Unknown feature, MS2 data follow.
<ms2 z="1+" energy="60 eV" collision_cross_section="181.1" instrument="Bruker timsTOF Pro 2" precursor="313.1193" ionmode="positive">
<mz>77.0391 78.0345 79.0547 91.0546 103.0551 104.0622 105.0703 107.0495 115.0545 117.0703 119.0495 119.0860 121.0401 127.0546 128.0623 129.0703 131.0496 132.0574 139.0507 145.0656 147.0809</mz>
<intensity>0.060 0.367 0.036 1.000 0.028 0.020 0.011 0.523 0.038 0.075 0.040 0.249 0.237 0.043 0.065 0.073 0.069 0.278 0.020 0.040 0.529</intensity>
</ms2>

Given [M+H]+, one obtains M = 313.1193 - 1.0073 = 312.1120 Da.
My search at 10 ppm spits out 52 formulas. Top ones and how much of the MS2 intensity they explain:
C14H17FN2O5 -0.4 ppm, 99%
C10H16N8O2S +1.1 ppm, 99%
C17H16N2O4 +3.3 ppm, 99%
C11H17N6O3P +6.6 ppm, 100%
Result: C17H16N2O4 (+3.3 ppm, RDBE 11). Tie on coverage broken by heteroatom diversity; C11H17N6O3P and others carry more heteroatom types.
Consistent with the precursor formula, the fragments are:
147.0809 C10H11O+, loss of C7H6N2O3
132.0574 C9H8O+, loss of C8H9N2O3
129.0703 C10H9+, loss of C7H8N2O4
121.0401 C6H5N2O+, loss of C11H12O3
119.0860 C9H11+, loss of C8H6N2O4
117.0703 C9H9+, loss of C8H8N2O4
107.0495 C7H7O+, loss of C10H10N2O3
91.0546 C7H7+, loss of C10H10N2O4; benzyl/tropylium
78.0345 C5H4N+, loss of C12H13NO4
Formula C17H16N2O4 - structure O=C(NC1CCCOc2ccccc21)c1ccc(C(=O)O)nc1.
Record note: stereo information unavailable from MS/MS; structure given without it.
